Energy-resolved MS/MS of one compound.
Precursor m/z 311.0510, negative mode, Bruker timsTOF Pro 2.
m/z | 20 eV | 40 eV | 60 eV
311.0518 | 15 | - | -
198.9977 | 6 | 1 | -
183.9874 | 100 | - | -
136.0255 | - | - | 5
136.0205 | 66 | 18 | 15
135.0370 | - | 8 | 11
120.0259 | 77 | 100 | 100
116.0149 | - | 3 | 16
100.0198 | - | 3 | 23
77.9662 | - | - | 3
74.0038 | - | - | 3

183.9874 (C7H3FNO2S-) rules the low-energy spectrum, and 120.0259 (C7H3FN-) rules the high-energy one.
1. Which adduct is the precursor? [M-H]-
2. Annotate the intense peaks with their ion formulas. 183.9874 C7H3FNO2S-; 120.0259 C7H3FN-; 100.0198 C7H2N-
3. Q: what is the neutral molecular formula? C13H13FN2O4S
4. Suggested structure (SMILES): O=S(=O)(c1cccc(F)c1C#N)N1CCCC1(C)C(=O)O
